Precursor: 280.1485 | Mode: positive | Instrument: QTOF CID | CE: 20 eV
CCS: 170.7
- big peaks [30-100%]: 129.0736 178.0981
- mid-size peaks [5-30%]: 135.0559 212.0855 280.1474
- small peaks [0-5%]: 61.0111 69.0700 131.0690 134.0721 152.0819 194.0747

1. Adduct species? [M+H]+
2. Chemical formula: C14H21N3OS
3. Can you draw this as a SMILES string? O=C(NCCSC1CCCC1)c1cc(C2CC2)[nH]n1
